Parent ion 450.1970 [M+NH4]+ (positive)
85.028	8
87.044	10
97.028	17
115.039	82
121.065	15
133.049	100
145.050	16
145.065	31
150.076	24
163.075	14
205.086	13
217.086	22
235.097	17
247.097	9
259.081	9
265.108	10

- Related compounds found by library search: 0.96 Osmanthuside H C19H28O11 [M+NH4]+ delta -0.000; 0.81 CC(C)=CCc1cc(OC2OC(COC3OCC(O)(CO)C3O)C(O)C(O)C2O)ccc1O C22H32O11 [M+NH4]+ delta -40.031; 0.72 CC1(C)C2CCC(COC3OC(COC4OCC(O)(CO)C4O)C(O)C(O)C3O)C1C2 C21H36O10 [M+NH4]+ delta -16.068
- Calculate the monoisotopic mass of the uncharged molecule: 432.1632
- Which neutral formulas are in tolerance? C19H28O11 (0.0 ppm), C16H29ClN8S2 (-3.1 ppm), C19H27F6O2P (-4.9 ppm); 93 CHNOPSFCl formulas within 5 ppm
- Predicted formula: C19H28O11
- Which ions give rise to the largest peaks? 145.065 C10H9O+, 133.049 C5H9O4+, 115.039 C5H7O3+
- Neutral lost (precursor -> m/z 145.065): C9H23NO10
- NP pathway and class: Shikimates and Phenylpropanoids > Phenylethanoids (C6-C2) > Phenylethanoids
- Propose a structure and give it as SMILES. OCC1OC(OCCc2ccc(O)cc2)C(OC2OCC(O)(CO)C2O)C(O)C1O
- Name: Darendoside A
- Instrument: Orbitrap ID-X
- Energy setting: NCE 20%
